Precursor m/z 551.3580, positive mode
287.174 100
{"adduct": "[2M+Na]+", "formula": "C15H24N2O2", "instrument": "Bruker timsTOF Pro 2", "collision_energy": "20/40/60 eV combined", "ccs": "243.4"}
